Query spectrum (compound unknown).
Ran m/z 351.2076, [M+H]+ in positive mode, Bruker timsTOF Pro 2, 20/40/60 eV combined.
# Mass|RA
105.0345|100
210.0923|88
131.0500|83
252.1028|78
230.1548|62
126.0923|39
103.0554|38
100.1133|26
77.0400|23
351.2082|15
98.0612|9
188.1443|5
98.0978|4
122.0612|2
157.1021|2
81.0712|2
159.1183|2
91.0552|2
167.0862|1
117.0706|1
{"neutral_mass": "350.1994", "fragments": "210.0923 C14H12NO+, 131.0500 C9H7O+, 105.0345 C7H5O+", "formula": "C22H26N2O2", "rdbe": "11", "smiles": "C=C(C)CN(CC)C(=O)CC(NC(=O)c1ccccc1)c1ccccc1", "name": "N-ethyl-N-(2-methylprop-2-en-1-yl)-3-phenyl-3-(phenylformamido)propanamide"}
